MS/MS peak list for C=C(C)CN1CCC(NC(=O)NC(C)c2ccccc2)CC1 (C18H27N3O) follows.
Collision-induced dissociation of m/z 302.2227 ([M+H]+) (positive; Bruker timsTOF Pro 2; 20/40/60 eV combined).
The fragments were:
82.0656 4 C5H8N+
84.0815 7 C5H10N+
105.0705 21 C8H9+
125.0713 5 C6H9N2O+
138.1282 57 C9H16N+
155.1548 22 C9H19N2+
181.1341 38 C10H17N2O+
302.2233 100 C18H28N3O+
Ion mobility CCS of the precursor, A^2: 175.0
